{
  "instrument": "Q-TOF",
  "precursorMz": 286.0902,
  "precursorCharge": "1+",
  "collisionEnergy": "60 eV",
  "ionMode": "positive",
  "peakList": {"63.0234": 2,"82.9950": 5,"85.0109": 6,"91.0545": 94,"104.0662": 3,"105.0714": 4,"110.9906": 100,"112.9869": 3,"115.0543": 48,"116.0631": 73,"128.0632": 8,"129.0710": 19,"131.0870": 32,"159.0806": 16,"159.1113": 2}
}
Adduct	[M+H-H2O]+
Neutral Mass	303.0929
Fragments	116.0631 C9H8+, 110.9906 C5H3OS+, 91.0545 C7H7+
Formula	C16H17NO3S
Rdbe	9
Groups	carboxylic acid; amide; benzene ring; thiophene
Smiles	s1cccc1C(=O)NCC(Cc1cccc(C)c1)C(=O)O
